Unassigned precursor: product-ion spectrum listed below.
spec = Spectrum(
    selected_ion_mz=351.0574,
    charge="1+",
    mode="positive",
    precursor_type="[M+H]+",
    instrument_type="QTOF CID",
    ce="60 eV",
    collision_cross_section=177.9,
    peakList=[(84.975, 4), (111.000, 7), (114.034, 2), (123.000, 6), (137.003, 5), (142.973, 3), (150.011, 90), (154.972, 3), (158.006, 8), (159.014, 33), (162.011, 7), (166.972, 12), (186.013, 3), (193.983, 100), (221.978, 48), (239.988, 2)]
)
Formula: C16H15ClN2O3S
Smiles: O=C(O)C1CCCN(C(=O)c2csc(-c3ccc(Cl)cc3)n2)C1
